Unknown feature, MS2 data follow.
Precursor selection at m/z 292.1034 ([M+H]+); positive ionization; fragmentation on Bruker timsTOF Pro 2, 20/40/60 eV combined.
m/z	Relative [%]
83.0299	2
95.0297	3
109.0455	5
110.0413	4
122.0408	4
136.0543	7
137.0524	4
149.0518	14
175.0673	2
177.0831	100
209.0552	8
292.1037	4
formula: C13H14FN5S
smiles: CCn1c(CSc2nncn2C)nc2cc(F)ccc21
